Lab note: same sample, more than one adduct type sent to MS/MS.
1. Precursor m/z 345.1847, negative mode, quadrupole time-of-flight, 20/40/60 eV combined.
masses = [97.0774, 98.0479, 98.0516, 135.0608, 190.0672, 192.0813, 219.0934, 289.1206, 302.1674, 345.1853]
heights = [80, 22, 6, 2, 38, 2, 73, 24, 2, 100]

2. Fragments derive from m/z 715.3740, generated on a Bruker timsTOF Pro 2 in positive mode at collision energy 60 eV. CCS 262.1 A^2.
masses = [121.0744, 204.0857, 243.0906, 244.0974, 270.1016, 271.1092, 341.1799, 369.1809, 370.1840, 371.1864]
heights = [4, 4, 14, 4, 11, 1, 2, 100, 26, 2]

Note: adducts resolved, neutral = 346.1920 from 345.1847 as [M-H]-; 346.1924 from 715.3740 as [2M+Na]+.
1. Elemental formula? C17H23FN6O
2. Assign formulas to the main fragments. from the [2M+Na]+ precursor, 369.1809 C17H23FN6NaO+, 243.0906 C12H13FN2NaO+, 204.0857 C7H11N5NaO+, 121.0744 C5H10N2Na+
3. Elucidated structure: CCCCn1nnnc1CNC(=O)NCC1(c2cccc(F)c2)CC1
